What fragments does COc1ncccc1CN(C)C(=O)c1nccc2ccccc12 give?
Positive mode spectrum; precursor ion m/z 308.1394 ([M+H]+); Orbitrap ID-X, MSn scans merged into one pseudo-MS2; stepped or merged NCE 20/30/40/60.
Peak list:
peaks = [(41.039,32),(42.034,54),(51.023,36),(52.031,21),(53.039,148),(65.039,499),(66.034,23),(67.054,33),(78.034,25),(79.042,21),(92.049,296),(93.057,58),(94.065,221),(110.060,810),(122.060,1000),(149.059,25),(308.139,61)]
